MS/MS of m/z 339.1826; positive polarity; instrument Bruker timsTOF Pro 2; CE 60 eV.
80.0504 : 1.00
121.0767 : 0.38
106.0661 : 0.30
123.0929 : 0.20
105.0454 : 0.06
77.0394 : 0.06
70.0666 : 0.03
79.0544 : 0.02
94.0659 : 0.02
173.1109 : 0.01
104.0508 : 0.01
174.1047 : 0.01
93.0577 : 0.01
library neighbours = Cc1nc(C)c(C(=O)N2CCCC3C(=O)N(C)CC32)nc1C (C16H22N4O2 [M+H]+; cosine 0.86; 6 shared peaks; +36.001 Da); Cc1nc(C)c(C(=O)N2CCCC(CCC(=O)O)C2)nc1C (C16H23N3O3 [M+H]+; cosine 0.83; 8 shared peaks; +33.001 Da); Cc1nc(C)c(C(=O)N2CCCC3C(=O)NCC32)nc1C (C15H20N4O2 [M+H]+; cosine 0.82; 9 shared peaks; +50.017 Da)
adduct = [M+H]+
candidate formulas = C12H22N10S (+1.1 ppm), C19H22N4O2 (+3.1 ppm), C24H22N2 (-8.8 ppm); 36 CHNOPSFCl formulas within 10 ppm
formula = C19H22N4O2
fragments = 123.0929 C7H11N2+; 121.0767 C7H9N2+; 106.0661 C7H8N+; 105.0454 C6H5N2+; 80.0504 C5H6N+; 77.0394 C6H5+; 70.0666 C4H8N+
rdbe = 11
smiles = c1(C(=O)N(C)C2CCN(c3ccccc3)C2=O)nc(C)c(C)nc1C
name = N,3,5,6-tetramethyl-N-(2-oxo-1-phenylpyrrolidin-3-yl)pyrazine-2-carboxamide
